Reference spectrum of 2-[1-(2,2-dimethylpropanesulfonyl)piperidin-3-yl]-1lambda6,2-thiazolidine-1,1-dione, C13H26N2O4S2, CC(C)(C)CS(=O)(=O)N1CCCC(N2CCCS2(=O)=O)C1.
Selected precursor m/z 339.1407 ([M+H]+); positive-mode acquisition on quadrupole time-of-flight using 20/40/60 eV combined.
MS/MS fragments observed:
S (>30%): [205.1007,84.0813,218.1212]
M (5-30%): [339.1411,148.0430]
W (<5%): [71.0862]
CCS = 172.1
